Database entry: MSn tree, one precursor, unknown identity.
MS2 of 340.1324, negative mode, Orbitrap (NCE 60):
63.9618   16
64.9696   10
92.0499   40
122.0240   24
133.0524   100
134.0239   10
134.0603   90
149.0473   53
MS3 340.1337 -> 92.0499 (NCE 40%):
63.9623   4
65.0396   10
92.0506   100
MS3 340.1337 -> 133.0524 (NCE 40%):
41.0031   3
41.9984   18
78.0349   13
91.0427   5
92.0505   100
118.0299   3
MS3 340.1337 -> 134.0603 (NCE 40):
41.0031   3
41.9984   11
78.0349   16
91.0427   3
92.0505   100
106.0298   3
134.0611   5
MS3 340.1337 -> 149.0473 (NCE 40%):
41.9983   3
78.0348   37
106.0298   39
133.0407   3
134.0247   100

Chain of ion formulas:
C15H22N3O4S- -(C9H16N2O4S)-> C6H6N-
C15H22N3O4S- -(C7H15N2O3S)-> C8H7NO-
C15H22N3O4S- -(C7H14N2O3S)-> C8H8NO-
ADDUCT: [M-H]-
FORMULA: C15H23N3O4S
SMILES: CC(=O)Nc1ccc(S(=O)(=O)NCCCN2CCOCC2)cc1
